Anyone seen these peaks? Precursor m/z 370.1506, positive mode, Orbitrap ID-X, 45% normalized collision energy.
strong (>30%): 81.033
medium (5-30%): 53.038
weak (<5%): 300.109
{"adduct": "[M+H]+", "neutral_mass": "369.1437", "candidate_formulas": "C18H19N5O4 (-1.0 ppm), C15H28FNO4S2 (-2.9 ppm), C13H22F3N5O2S (-3.5 ppm); 39 CHNOPSFCl formulas within 5 ppm", "formula": "C18H19N5O4", "fragments": "300.109 C14H14N5O3+, 81.033 C5H5O+, 53.038 C4H5+", "smiles": "CC(=O)C(C)n1c(=O)c2c(nc3n(Cc4ccco4)c(C)cn23)n(C)c1=O"}
